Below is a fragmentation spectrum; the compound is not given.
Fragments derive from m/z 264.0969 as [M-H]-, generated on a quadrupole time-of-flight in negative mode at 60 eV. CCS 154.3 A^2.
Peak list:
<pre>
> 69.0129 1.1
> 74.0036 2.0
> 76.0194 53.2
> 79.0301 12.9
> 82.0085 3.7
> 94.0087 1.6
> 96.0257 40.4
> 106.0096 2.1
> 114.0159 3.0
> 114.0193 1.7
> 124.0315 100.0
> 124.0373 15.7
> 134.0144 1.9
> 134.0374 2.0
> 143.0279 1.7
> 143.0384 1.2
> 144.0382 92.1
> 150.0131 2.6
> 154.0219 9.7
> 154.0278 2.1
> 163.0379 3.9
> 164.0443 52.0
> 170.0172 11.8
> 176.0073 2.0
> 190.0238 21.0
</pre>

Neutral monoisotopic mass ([M-H]-): 264.0969 + 1.0073 = 265.1042 Da
Mass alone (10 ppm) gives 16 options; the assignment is C10H14F3N3O2, error +1.4 ppm, RDBE 4.
Explaining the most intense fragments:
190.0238 C6H3F3N3O-, loss of C4H10O
170.0172 C6H2F2N3O-, loss of C4H11FO
164.0443 C5H5F3N3-, loss of C5H8O2
154.0219 C6H2F2N3-, loss of C4H11FO2
144.0382 C5H4F2N3-, loss of C5H9FO2
124.0315 C5H3FN3-, loss of C5H10F2O2
114.0159 C5H2F2N-, loss of C5H11FN2O2
79.0301 C4H3N2-, loss of C6H10F3NO2
Structural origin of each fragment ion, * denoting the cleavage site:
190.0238 *C(=O)Nc1[nH]nc(C(F)(F)F)c1C
164.0443 *Nc1[nH]nc(C(F)(F)F)c1C
79.0301 *c1n[nH]c(*)c1C
Answer: 2-methoxy-N-[4-methyl-3-(trifluoromethyl)-1H-pyrazol-5-yl]butanamide; C10H14F3N3O2; CCC(OC)C(=O)Nc1[nH]nc(C(F)(F)F)c1C
